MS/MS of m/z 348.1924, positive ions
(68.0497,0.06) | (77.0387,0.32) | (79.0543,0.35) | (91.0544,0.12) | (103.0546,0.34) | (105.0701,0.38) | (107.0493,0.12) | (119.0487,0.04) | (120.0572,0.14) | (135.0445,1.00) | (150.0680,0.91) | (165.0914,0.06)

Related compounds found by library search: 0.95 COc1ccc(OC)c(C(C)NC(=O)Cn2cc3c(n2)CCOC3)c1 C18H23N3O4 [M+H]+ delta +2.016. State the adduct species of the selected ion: [M+H]+. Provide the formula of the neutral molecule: C18H25N3O4. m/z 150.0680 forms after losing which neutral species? C11H18O3. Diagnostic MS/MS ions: 91.0544 = benzyl/tropylium, 77.0387 = phenyl. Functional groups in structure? methoxy; urea; benzene ring. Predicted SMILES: COc1ccc(OC)c(C(C)NC(=O)N(C)Cc2c(C)noc2C)c1. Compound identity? 1-[1-(2,5-dimethoxyphenyl)ethyl]-3-[(3,5-dimethyl-1,2-oxazol-4-yl)methyl]-3-methylurea. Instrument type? Bruker timsTOF Pro 2. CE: 60 eV. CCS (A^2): 178.7.
